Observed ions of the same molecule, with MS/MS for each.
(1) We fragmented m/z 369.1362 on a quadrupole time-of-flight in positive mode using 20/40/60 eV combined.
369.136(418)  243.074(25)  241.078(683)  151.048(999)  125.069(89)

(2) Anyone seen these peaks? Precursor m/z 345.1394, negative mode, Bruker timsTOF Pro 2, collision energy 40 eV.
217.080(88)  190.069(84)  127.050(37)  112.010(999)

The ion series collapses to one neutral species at 346.1470 from 369.1362 as [M+Na]+, 346.1467 from 345.1394 as [M-H]-.
- Empirical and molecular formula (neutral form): C17H22N4O2S
- Top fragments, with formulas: from the [M-H]- precursor, 217.080 C12H13N2S-, 190.069 C11H12NS-, 127.050 C5H7N2O2-, 112.010 C4H4N2S-
- Structure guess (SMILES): CC(=O)NCCNC(=O)Nc1nc(C)c(Cc2cccc(C)c2)s1
